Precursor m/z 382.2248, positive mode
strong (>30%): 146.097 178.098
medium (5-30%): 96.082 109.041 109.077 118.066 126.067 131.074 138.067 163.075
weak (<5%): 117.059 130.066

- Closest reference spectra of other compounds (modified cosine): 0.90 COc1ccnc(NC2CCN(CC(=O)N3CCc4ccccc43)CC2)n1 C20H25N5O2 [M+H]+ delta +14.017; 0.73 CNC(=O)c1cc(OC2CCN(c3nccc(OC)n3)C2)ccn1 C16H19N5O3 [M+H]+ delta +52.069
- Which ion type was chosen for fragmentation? [M+H]+
- Candidate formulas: C18H28FN5O3 (-0.2 ppm), C21H27N5O2 (+2.8 ppm), C26H27N3 (-7.8 ppm); 36 CHNOPSFCl formulas within 10 ppm
- Formula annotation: C21H27N5O2
- What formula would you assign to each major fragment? 178.098 C9H12N3O+; 146.097 C10H12N+; 109.041 C5H5N2O+
- Structure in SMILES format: c12ccccc1N(C(=O)CN1CCC(Nc3nccc(OC)n3)CC1)C(C)C2
- MS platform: Bruker timsTOF Pro 2
- CE: 60 eV
- Collision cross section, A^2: 195.4
